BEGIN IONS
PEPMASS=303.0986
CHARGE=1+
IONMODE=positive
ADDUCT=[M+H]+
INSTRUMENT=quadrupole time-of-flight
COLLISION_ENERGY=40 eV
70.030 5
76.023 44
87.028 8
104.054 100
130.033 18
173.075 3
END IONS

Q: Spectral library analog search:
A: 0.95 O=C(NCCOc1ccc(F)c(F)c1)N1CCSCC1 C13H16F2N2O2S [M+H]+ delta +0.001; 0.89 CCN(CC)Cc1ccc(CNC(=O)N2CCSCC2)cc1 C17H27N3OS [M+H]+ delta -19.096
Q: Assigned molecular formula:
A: C13H16F2N2O2S
Q: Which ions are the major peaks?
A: 104.054 C4H10NS+, 87.028 C4H7S+, 76.023 C2H6NS+, 70.030 C3H4NO+
Q: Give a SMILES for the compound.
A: O=C(NCCOc1ccc(F)cc1F)N1CCSCC1
